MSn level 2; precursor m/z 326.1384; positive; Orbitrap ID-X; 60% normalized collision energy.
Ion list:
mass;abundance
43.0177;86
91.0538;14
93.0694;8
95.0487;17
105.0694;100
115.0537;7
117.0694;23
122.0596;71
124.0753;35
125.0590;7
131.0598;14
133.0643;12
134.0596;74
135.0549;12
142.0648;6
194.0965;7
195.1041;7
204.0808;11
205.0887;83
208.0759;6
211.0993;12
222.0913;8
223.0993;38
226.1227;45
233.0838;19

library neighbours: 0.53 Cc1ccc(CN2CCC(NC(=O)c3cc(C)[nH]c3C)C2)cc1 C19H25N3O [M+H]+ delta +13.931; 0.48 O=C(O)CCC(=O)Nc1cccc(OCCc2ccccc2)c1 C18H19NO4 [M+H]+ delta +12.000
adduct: [M+H]+
formula: C19H19NO4
fragments: 226.1227 C15H16NO+; 223.0993 C15H13NO+; 205.0887 C15H11N+; 134.0596 C8H8NO+; 124.0753 C7H10NO+; 122.0596 C7H8NO+; 105.0694 C8H9+; 43.0177 C2H3O+
smiles: COc1ccc(N2C(=O)C(OC(C)=O)C2c2ccc(C)cc2)cc1
